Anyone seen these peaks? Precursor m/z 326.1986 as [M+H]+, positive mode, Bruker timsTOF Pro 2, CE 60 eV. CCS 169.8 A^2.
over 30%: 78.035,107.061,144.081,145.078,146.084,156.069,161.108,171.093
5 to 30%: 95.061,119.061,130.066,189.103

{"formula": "C18H23N5O", "smiles": "CC1CN(c2ccccn2)CC1C(=O)N(C)CCc1cnccn1"}
